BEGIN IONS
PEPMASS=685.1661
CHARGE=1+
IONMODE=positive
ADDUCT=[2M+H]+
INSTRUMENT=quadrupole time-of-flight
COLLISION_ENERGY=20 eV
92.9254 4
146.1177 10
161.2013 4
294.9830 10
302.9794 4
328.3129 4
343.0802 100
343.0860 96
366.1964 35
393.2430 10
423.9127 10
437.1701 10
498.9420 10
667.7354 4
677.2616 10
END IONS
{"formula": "C16H14N4O3S", "fragments": "343.0860 C16H15N4O3S+"}
